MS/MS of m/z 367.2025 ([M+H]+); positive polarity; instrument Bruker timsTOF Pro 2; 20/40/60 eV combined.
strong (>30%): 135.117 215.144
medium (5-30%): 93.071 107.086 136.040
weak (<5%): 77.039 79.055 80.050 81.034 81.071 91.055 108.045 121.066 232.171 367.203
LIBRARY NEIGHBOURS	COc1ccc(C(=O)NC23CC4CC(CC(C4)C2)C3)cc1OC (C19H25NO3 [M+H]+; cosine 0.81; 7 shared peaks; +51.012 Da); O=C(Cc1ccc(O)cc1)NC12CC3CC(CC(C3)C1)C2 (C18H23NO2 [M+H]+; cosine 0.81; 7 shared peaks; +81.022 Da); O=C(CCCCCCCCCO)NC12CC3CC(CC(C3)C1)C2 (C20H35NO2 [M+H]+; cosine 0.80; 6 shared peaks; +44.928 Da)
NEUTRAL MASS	366.1943
CANDIDATE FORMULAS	C19H27FN2O4 (-0.7 ppm), C22H26N2O3 (+2.4 ppm), C14H27F5N2O3 (+2.8 ppm), C18H30F3O2P (+4.6 ppm), C18H22N8O (+9.7 ppm); 50 CHNOPSFCl formulas within 10 ppm
FORMULA	C22H26N2O3
FRAGMENTS	232.171 C15H22NO+; 215.144 C15H19O+; 136.040 C7H6NO2+; 135.117 C10H15+; 107.086 C8H11+; 93.071 C7H9+; 81.034 C5H5O+; 79.055 C6H7+
RDBE	11
SMILES	O=C(Cn1ccccc1=O)N(Cc1ccco1)C12CC3CC(CC(C3)C1)C2
